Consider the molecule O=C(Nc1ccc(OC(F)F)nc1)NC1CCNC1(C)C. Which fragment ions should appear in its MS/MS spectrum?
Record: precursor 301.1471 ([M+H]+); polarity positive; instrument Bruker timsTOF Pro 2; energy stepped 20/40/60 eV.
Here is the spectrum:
#1 86.0967 | 16 (C5H12N+)
#2 98.0968 | 17 (C6H12N+)
#3 115.1233 | 47 (C6H15N2+)
#4 119.0245 | 23 (C6H3N2O+)
#5 137.0357 | 5 (C6H5N2O2+)
#6 139.0306 | 6 (C6H4FN2O+)
#7 141.1030 | 3 (C7H13N2O+)
#8 161.0531 | 3 (C6H7F2N2O+)
#9 167.0256 | 4 (C7H4FN2O2+)
#10 187.0321 | 20 (C7H5F2N2O2+)
#11 284.1215 | 14 (C13H16F2N3O2+)
#12 301.1476 | 100 (C13H19F2N4O2+)
